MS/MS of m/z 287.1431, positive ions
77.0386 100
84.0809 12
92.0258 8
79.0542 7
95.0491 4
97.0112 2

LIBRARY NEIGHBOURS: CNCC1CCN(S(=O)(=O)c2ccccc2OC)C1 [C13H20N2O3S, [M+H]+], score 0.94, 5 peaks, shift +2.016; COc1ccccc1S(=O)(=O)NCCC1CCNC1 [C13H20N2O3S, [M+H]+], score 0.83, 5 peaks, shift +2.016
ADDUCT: [M+H]+
FORMULA: C13H22N2O3S
FRAGMENTS: 92.0258 C6H4O+, 84.0809 C5H10N+, 77.0386 C6H5+
GROUPS: methoxy; primary amine; sulfonamide; benzene ring
SMILES: CCC(N)(CC)CNS(=O)(=O)c1ccccc1OC
INSTRUMENT: Bruker timsTOF Pro 2
COLLISION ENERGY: 60 eV
CCS: 166.3
